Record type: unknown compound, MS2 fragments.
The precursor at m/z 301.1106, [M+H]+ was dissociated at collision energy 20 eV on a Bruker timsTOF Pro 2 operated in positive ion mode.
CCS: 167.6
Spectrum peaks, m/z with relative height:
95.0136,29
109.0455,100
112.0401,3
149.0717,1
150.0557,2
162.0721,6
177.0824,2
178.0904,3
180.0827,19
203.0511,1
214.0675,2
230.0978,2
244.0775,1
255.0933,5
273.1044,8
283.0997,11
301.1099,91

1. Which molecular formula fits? C15H13FN4O2
2. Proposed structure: Cc1c(NC(=O)c2ccoc2)nnn1Cc1ccccc1F
3. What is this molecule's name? N-{1-[(2-fluorophenyl)methyl]-5-methyl-1H-1,2,3-triazol-4-yl}furan-3-carboxamide
